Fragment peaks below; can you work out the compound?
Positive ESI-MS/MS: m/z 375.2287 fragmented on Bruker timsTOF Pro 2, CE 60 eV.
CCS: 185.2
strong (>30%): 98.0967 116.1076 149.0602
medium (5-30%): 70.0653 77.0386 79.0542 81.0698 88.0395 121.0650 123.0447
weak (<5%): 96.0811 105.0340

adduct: [M+H]+
formula: C21H30N2O4
smiles: O=C(NCC1(c2ccc3c(c2)OCCO3)CCCC1)N1CCCC(CO)C1
